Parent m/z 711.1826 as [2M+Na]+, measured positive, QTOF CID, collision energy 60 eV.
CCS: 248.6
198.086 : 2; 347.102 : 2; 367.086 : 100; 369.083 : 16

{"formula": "C15H21ClN2O3S", "precursor_ion": "C30H42Cl2N4NaO6S2+"}
